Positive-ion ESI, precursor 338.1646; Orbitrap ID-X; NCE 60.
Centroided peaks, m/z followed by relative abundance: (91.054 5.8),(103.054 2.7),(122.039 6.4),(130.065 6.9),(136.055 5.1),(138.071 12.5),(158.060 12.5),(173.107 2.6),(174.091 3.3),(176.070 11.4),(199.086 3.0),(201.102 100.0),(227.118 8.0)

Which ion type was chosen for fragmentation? [M+H]+
Which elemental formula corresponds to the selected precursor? C20H21FN3O+
Determine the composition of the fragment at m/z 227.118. C14H15N2O+
How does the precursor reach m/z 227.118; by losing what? C6H6FN
Anyone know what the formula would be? C20H20FN3O
Ring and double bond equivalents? 12
Contained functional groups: phenol; aniline nitrogen; benzene ring; pyridine; piperazine; aryl fluoride
Candidate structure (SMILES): Cc1cc(N2CCN(c3ccc(F)cc3)CC2)nc2cc(O)ccc12
